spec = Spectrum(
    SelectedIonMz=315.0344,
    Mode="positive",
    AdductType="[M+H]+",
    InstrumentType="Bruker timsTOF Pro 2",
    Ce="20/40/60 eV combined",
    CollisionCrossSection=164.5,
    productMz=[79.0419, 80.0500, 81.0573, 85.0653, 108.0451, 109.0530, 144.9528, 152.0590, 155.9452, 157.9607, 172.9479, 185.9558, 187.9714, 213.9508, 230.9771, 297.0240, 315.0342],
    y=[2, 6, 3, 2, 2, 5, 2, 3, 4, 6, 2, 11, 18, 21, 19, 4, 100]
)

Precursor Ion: C12H16BrN2O3+
Fragments: 230.9771 C7H8BrN2O2+; 213.9508 C7H5BrNO2+; 187.9714 C6H7BrNO+
Formula: C12H15BrN2O3
Groups: amide; pyridine; aryl bromide
Smiles: C1CCC(NC(=O)c2cc(=O)n(C)cc2Br)CO1
